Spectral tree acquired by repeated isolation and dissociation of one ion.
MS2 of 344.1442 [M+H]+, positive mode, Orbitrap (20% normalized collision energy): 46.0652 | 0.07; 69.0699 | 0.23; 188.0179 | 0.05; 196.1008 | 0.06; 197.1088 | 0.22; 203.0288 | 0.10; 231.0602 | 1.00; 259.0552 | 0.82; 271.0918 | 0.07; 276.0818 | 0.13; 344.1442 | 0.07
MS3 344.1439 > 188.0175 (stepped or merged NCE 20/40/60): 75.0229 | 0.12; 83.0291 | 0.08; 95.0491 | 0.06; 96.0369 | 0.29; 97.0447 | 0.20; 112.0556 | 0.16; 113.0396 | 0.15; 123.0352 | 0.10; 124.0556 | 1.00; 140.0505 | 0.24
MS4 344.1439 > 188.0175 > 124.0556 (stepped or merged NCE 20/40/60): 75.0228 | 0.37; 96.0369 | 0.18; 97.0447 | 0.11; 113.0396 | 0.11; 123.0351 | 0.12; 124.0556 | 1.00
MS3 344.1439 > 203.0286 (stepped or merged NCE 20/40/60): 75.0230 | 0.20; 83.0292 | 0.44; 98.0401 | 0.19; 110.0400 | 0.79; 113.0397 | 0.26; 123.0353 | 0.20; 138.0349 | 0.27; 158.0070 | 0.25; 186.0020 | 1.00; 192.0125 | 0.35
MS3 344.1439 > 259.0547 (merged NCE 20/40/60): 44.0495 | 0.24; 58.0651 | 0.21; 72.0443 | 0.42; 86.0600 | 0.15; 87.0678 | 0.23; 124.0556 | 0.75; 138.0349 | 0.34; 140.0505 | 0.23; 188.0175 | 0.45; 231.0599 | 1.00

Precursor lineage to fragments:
C15H23FN3O3S+ -(C8H16N2O)-> C7H7FNO2S+ -(O2S)-> C7H7FN+
C15H23FN3O3S+ -(C8H15NO)-> C7H8FN2O2S+
C15H23FN3O3S+ -(C5H11N)-> C10H12FN2O3S+
- Candidate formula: C15H22FN3O3S
- Write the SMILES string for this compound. CC1CC(NS(=O)(=O)c2cc(F)ccc2NCC(=O)N(C)C)C1
